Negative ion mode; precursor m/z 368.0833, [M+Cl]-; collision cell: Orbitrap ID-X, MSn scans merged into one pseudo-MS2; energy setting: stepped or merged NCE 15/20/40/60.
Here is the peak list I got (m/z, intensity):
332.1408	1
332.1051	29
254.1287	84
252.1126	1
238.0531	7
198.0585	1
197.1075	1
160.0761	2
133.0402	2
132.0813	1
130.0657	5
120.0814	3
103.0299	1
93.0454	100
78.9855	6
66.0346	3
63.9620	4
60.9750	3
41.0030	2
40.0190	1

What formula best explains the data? C16H19N3O3S
Resolved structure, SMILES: N(C(=O)CN(c1cc(C)ccc1C)S(C)(=O)=O)c1cccnc1
